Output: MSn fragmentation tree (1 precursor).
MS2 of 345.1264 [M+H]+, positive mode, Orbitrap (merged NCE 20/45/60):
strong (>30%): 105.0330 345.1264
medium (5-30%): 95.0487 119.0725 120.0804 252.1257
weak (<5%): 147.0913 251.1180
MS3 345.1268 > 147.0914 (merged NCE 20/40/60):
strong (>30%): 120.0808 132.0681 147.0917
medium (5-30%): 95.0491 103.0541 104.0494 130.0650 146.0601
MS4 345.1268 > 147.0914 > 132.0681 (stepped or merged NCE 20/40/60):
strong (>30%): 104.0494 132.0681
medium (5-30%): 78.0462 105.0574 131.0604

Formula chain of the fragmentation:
C18H21N2O3S+ -(C9H10O3S)-> C9H11N2+ -(CH3)-> C8H8N2+
1. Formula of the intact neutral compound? C18H20N2O3S
2. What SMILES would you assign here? O=C(c1ccccc1)N1CCc2ccc(NS(=O)(=O)CC)cc2C1
